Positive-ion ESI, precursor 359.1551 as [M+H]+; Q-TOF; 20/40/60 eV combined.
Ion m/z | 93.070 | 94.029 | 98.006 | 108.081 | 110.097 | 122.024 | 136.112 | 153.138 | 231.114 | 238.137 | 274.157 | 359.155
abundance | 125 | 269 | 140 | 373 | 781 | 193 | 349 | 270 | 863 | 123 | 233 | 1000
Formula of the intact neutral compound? C18H22N4O2S
Assign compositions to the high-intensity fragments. 231.114 C13H15N2O2+; 153.138 C9H17N2+; 136.112 C9H14N+; 110.097 C7H12N+; 108.081 C7H10N+
Anyone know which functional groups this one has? amide; tertiary amine; pyridine; piperidine; thiazole
Putative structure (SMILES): CN(Cc1nccs1)C1CC12CCN(C(=O)c1ncccc1O)CC2
